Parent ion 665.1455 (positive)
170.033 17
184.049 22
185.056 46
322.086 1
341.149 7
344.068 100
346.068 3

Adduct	[2M+Na]+
Neutral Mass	321.0783
Formula	C14H15N3O4S
Groups	lactam, sulfonamide, pyridine, furan
Smiles	c1(C)oc(C)cc1S(=O)(=O)N1c2ncccc2NC(=O)C1C
Name	4-[(2,5-dimethylfuran-3-yl)sulfonyl]-3-methyl-1H,2H,3H,4H-pyrido[2,3-b]pyrazin-2-one
Instrument	Bruker timsTOF Pro 2
Collision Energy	40 eV
Ccs	242.8
